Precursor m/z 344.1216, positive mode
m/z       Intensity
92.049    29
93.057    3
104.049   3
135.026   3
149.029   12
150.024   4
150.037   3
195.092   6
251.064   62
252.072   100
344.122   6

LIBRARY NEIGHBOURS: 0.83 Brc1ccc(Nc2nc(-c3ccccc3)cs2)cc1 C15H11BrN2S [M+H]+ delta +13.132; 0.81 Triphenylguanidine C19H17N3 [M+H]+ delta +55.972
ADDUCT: [M+H]+
FORMULA: C21H17N3S
SMILES: c1ccc(N=c2scc(-c3ccccc3)n2Cc2cccnc2)cc1
INSTRUMENT: Orbitrap ID-X
COLLISION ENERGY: 45% (normalized)
